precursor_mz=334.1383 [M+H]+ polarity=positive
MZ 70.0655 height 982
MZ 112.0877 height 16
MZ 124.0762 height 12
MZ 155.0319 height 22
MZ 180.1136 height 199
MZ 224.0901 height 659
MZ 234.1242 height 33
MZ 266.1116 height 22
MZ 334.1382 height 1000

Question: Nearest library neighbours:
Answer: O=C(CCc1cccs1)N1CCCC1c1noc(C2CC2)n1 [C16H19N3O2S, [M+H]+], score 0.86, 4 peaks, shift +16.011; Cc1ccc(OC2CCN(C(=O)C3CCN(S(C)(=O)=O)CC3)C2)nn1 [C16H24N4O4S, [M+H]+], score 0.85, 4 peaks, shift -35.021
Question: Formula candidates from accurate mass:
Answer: C9H24FN5O3S2 (+1.7 ppm), C9H24N3O8P (+2.8 ppm), C14H18F3N3O3 (+3.0 ppm), C11H20ClF4N5 (-9.9 ppm); 54 CHNOPSFCl formulas within 10 ppm
Question: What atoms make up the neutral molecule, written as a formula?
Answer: C14H18F3N3O3
Question: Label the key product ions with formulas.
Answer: 234.1242 C12H16N3O2+, 224.0901 C9H13F3NO2+, 180.1136 C9H14N3O+, 70.0655 C4H8N+
Question: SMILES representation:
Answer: c1(C2CCCN2C(=O)CCOCC(F)(F)F)noc(C2CC2)n1
Question: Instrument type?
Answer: Bruker timsTOF Pro 2
Question: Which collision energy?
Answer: 20 eV
Question: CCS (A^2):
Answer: 163.8
